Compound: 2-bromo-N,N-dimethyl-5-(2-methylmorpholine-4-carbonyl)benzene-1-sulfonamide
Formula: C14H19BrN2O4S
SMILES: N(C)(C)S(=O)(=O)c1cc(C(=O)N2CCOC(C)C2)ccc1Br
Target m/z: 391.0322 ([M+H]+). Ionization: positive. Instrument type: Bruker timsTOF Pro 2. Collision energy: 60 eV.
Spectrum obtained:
**abundant** 103.018	104.025	75.023
**less abundant** 76.031	154.949	182.944
